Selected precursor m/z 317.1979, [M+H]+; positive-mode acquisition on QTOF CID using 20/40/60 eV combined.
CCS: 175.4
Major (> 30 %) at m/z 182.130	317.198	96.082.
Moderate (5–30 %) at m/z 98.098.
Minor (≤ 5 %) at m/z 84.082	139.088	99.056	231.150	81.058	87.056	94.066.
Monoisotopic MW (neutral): 316.1899
Precursor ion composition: C17H25N4O2+
Which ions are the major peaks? 182.130 C9H16N3O+; 98.098 C6H12N+; 96.082 C6H10N+
Write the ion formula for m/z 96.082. C6H10N+
Identify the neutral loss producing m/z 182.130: C8H9NO
Signature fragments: 84.082 = tetrahydropyridinium (piperidine type)
So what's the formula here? C17H24N4O2
Count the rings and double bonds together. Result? 8
Substructure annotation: amide, tertiary amine, urea, benzene ring, piperidine
Structure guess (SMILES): O=C(CCN1CCCC(N2CCNC2=O)C1)Nc1ccccc1
Substance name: 3-[3-(2-oxoimidazolidin-1-yl)piperidin-1-yl]-N-phenylpropanamide
